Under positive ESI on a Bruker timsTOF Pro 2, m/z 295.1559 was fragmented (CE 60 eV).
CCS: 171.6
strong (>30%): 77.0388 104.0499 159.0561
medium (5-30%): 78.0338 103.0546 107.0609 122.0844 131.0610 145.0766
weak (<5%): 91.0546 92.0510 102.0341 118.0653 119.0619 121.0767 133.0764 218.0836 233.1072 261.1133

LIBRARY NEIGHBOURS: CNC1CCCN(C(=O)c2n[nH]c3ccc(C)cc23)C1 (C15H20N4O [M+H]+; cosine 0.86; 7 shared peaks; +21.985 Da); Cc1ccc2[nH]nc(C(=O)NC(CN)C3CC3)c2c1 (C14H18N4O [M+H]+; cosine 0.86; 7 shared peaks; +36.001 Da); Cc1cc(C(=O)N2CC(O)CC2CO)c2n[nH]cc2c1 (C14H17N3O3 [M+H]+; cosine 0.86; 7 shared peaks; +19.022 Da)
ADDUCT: [M+H]+
FORMULA: C17H18N4O
FRAGMENTS: 159.0561 C9H7N2O+; 104.0499 C7H6N+; 77.0388 C6H5+
SMILES: Cc1ccc2[nH]nc(C(=O)Nc3ccccc3N(C)C)c2c1
